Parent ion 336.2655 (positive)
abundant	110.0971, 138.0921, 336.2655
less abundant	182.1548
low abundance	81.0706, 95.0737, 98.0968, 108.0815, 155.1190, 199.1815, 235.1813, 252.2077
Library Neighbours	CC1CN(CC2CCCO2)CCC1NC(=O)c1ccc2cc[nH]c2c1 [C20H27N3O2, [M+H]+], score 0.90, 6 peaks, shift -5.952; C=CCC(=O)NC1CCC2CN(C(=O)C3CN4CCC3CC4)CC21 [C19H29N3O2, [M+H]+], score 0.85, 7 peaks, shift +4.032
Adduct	[M+H]+
Formula	C19H33N3O2
Fragments	235.1813 C14H23N2O+; 182.1548 C11H20NO+; 138.0921 C8H12NO+; 110.0971 C7H12N+
Smiles	CC(C)(C)C(=O)NC1CCCC1CNC(=O)C1CN2CCC1CC2
Instrument	Bruker timsTOF Pro 2
Collision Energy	40 eV
Ccs	191.6
